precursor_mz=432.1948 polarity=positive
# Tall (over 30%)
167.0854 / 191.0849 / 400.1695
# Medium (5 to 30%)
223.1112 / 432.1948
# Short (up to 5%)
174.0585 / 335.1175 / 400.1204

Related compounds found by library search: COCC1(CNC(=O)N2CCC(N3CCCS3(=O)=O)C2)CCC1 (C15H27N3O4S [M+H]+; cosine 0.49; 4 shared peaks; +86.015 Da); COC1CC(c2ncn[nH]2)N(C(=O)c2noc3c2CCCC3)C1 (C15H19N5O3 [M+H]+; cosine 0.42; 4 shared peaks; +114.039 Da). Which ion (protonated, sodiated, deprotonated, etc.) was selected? [M+H]+. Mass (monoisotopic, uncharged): 431.1879. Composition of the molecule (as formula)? C22H29N3O4S. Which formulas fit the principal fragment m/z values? 400.1695 C21H26N3O3S+; 223.1112 C8H19N2O3S+; 191.0849 C7H15N2O2S+; 167.0854 C13H11+. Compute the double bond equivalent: 10. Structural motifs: methoxy, sulfonamide, urea, benzene ring, piperidine. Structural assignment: COC1(CNC(=O)NC(c2ccccc2)c2ccccc2)CCN(S(C)(=O)=O)CC1. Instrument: Orbitrap ID-X. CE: NCE 15.
